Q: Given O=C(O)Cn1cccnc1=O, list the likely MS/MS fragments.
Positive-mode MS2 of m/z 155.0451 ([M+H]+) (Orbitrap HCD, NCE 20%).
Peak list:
155.0451 100
137.0345 26
109.0395 83
100.0391 2
98.0235 4
97.0394 11
82.0285 3
